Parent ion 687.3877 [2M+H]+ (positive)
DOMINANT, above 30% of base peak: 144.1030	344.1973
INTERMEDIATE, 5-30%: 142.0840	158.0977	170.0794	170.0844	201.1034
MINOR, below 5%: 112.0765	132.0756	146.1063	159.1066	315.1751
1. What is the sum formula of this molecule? C19H25N3O3
2. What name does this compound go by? methyl 1-{[2-(7-methyl-1H-indol-3-yl)ethyl]carbamoyl}piperidine-4-carboxylate
3. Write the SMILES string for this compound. COC(=O)C1CCN(C(=O)NCCc2c[nH]c3c(C)cccc23)CC1
4. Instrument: Bruker timsTOF Pro 2
5. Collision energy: 40 eV
6. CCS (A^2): 261.0
